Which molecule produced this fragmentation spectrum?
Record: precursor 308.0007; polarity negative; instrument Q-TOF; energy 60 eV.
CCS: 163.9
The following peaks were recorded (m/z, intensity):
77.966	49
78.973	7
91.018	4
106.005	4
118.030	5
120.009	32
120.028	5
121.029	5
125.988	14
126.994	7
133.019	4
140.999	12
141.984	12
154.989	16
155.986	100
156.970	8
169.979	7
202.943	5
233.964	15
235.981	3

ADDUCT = [M-H]-
FORMULA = C10H12ClNO6S
SMILES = O=S(=O)(NCC(=O)O)c1cc(Cl)c(OC)cc1OC
NAME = 2-(5-chloro-2,4-dimethoxybenzenesulfonamido)acetic acid
